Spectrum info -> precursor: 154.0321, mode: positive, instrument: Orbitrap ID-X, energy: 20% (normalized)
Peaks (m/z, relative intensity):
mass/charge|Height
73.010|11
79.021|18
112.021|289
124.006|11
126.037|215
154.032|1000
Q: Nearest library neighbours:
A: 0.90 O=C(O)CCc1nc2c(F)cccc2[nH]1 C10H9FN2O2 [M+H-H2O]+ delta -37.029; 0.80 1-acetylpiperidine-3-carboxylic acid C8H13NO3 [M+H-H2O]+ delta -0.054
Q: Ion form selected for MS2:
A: [M+H-H2O]+
Q: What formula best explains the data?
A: C7H9NO2S
Q: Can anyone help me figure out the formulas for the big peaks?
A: 126.037 C6H8NS+; 112.021 C5H6NS+
Q: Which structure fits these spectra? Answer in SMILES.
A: Cc1csc(CCC(=O)O)n1
